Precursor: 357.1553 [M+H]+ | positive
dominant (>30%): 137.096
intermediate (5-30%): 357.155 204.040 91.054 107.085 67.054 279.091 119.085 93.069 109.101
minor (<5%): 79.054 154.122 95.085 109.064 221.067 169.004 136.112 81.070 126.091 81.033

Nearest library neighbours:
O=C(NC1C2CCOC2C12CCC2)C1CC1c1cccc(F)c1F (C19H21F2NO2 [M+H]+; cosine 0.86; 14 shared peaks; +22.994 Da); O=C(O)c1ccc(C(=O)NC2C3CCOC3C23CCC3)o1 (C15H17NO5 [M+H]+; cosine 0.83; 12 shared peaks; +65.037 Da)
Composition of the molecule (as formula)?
C18H20N4O4
Which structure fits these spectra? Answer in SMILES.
C1CC2C(NC(=O)c3cc(C)c4c(=O)[nH]c(=O)[nH]c4n3)C3(CCC3)C2O1
MS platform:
Orbitrap ID-X
Collision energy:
20% (normalized)
